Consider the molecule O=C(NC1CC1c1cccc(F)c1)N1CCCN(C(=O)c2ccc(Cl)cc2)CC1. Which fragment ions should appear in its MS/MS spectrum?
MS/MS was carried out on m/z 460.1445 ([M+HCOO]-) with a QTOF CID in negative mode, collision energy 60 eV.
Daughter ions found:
111.001 100
154.007 25
176.052 11
180.021 6
237.080 4
Collision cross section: 210.0
